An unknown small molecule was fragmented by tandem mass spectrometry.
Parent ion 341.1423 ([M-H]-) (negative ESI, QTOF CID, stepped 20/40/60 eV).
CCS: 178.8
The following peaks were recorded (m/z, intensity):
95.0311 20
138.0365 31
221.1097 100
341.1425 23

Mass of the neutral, [M-H]- basis: 341.1423 + 1.0073 = 342.1496 Da
Accurate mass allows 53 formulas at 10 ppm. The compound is C18H19FN4O2 (+1.1 ppm, 11 rings plus double bonds).
Assign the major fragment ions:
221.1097 C12H14FN2O-, loss of C6H4N2O
138.0365 C7H5FNO-, loss of C11H13N3O
95.0311 C6H4F-, loss of C12H14N4O2
The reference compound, O=C(Nc1ccncc1)N1CCCN(C(=O)c2ccc(F)cc2)CC1, has the formula C18H19FN4O2.
